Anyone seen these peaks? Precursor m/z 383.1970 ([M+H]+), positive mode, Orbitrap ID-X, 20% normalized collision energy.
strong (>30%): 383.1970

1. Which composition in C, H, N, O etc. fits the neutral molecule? C22H26N2O4
2. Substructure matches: ester, alcohol, methoxy, tertiary amine, benzene ring
3. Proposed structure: CC=C1CN2CCC34C(=Nc5ccc(OC)cc53)C2CC1C4(CO)C(=O)OC
4. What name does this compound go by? Nerbobscurine
